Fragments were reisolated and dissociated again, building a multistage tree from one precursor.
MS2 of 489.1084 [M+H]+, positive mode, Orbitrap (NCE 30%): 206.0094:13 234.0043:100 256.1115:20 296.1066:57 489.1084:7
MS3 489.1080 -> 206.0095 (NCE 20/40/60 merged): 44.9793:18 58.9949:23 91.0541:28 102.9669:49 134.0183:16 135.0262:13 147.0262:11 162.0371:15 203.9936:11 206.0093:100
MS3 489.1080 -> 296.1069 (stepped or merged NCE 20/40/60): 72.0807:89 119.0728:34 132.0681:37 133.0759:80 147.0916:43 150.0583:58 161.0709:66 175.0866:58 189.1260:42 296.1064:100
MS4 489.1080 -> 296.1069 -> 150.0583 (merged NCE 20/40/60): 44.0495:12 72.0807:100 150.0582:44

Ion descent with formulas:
C22H25N4O3S3+ -(C12H17N3O3S)-> C10H8NS2+
formula	C22H24N4O3S3
smiles	CS(=O)(=O)N1CCN(c2ccccc2NC(=O)CSc2nc(-c3ccccc3)cs2)CC1
